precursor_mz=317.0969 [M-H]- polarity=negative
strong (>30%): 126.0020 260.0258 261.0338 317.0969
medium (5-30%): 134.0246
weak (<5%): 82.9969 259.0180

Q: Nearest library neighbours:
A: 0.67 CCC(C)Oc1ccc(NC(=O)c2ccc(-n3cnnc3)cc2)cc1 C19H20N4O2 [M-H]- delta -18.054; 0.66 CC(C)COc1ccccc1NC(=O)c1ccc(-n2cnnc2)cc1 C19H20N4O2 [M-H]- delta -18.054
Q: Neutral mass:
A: 318.1038
Q: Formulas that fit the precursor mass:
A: C16H18N2O3S (+1.1 ppm), C12H21ClF2O5 (-1.2 ppm), C12H18N2O8 (-6.7 ppm); 63 CHNOPSFCl formulas within 10 ppm
Q: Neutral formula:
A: C16H18N2O3S
Q: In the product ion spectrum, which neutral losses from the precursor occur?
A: C4H8 (butene) to 261.0338
Q: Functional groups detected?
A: amide; benzene ring; thiophene
Q: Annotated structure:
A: CC(C)(C)Oc1ccccc1NC(=O)c1cc(C(N)=O)cs1
Q: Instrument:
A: Bruker timsTOF Pro 2
Q: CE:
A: 20 eV
Q: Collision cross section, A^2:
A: 176.3
